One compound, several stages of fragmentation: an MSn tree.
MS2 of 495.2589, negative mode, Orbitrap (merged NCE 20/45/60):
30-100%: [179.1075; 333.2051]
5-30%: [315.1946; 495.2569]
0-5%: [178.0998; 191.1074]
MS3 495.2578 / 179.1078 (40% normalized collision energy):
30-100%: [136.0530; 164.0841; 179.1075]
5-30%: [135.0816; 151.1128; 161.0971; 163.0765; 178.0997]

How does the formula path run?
C26H39O9-, minus C15H24O7 gives C11H15O2-
{"adduct": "[M-H]-", "formula": "C26H40O9", "smiles": "CC(C)c1cc2c(c(O)c1OC1OC(CO)C(O)C(O)C1O)CC1(O)CCC(O)C(C)(C)C1CC2"}
